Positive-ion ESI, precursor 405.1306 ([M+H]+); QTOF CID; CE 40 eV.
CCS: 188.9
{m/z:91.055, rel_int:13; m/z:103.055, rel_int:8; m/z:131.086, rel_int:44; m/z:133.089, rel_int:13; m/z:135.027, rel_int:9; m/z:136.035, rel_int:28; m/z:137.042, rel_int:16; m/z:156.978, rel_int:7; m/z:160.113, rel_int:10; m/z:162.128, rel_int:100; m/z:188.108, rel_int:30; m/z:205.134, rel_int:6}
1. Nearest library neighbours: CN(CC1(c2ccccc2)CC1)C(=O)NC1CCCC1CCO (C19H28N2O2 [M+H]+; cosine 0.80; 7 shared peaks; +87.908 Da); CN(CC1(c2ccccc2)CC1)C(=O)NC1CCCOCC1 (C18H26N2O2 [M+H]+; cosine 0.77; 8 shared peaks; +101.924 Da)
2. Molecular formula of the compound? C20H24N2O3S2
3. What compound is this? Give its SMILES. CC1CC(NC(=O)N(C)CC2(c3ccccc3)CC2)c2ccsc2S1(=O)=O
